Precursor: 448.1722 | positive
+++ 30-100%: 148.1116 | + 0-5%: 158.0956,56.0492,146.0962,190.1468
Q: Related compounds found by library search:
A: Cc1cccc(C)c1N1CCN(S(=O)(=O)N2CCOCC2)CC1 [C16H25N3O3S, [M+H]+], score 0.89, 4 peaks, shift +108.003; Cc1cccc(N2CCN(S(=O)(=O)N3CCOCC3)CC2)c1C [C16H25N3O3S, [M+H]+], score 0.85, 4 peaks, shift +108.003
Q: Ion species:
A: [M+H]+
Q: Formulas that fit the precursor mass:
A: C22H29N3O3S2 (-0.2 ppm), C19H27F6NO2S (-3.9 ppm), C13H30ClN7O6S (-3.9 ppm); 96 CHNOPSFCl formulas within 5 ppm
Q: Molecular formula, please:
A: C22H29N3O3S2
Q: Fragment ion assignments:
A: 148.1116 C10H14N+
Q: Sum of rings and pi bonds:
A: 10
Q: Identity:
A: 1-(2-{[4-(2,5-DIMETHYLPHENYL)PIPERAZIN-1-YL]SULFONYL}-4H,5H,6H,7H-THIENO[3,2-C]PYRIDIN-5-YL)PROPAN-1-ONE
Q: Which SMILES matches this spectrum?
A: C1CN(c2cc(C)ccc2C)CCN1S(=O)(=O)c1cc2c(s1)CCN(C(=O)CC)C2
Q: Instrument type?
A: Orbitrap ID-X
Q: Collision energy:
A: 60% (normalized)
